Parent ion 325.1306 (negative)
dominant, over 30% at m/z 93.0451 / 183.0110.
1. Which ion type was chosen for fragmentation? [M-H]-
2. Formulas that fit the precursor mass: C17H18N4O3 (0.0 ppm), C13H23FO8 (+0.6 ppm), C11H19N8O2P (+3.1 ppm), C14H19FN4O4 (-3.5 ppm), C14H24F2O4S (+4.7 ppm); 24 CHNOPSFCl formulas within 5 ppm
3. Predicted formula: C17H18N4O3
4. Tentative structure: COc1ccccc1N1CCN(CC(=O)Nc2cccnc2)C1=O
5. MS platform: Orbitrap ID-X
6. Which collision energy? 60% (normalized)
